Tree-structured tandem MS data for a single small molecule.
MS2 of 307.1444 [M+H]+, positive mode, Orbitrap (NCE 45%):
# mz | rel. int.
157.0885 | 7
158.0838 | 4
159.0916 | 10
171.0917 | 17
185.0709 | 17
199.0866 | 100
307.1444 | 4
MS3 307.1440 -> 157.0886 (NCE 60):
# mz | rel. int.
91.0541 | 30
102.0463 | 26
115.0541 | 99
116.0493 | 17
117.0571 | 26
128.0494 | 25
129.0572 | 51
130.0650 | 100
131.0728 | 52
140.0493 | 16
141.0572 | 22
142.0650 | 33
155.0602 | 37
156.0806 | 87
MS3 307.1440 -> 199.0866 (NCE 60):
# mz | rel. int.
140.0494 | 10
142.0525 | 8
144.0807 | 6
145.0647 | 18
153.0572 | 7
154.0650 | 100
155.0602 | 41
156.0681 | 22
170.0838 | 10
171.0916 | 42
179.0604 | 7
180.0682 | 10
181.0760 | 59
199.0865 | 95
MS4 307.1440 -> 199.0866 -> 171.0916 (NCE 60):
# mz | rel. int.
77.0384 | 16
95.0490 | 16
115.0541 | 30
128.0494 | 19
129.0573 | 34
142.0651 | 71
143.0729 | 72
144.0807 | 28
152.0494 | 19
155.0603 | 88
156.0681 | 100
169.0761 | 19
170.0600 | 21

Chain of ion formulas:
C19H19N2O2+ -(C7H8O)-> C12H11N2O+ -(CO)-> C11H11N2+
Question: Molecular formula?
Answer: C19H18N2O2
Question: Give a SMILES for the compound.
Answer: O=C(COc1cccc(C)c1)Nc1cccc2nc(C)ccc12
